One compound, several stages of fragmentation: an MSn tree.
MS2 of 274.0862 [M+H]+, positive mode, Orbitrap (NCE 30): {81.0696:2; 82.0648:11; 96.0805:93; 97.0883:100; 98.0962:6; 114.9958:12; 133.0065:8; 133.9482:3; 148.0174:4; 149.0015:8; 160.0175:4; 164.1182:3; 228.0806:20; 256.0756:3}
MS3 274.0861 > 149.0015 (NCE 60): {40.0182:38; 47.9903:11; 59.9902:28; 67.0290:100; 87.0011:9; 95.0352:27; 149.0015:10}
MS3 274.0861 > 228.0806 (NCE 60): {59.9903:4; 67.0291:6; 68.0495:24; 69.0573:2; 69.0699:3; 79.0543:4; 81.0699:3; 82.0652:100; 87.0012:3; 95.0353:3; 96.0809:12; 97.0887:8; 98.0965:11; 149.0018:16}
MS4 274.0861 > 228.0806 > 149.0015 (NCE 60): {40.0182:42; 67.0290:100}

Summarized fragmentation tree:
C10H16N3O4S+ -(CH2O2)-> C9H14N3O2S+
1. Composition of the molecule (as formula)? C10H15N3O4S
2. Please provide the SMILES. CCC1(C(=O)O)CCN(S(=O)(=O)c2cnc[nH]2)C1
3. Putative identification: 3-ethyl-1-(1H-imidazole-4-sulfonyl)pyrrolidine-3-carboxylic acid
